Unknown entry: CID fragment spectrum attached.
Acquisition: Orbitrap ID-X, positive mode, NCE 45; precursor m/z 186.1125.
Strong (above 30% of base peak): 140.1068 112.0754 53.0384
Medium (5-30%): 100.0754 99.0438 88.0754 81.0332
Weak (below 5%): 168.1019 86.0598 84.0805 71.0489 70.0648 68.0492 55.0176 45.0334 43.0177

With [M+H]+ as the ion type, we get M = 186.1125 - 1.0073 = 185.1052.
Tolerance 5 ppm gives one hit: C9H15NO3, mass error +0.2 ppm, RDBE 3.
MS2 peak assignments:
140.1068 C8H14NO+, loss of formic acid (or H2O + CO) (CH2O2)
112.0754 C6H10NO+, loss of C3H6O2
88.0754 C4H10NO+, loss of C5H6O2
81.0332 C5H5O+, loss of C4H11NO2
53.0384 C4H5+, loss of C5H11NO3
Fragment-to-structure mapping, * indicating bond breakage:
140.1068 *C1(N2CCOCC2)CCC1
88.0754 *N1CCOCC1
81.0332 *C(=O)C1(*)CCC1
53.0384 *C1(*)CCC1
Chemical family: Organic acids and derivatives / Carboxylic acids and derivatives
All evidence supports C9H15NO3 with the connectivity O=C(O)C1(N2CCOCC2)CCC1.
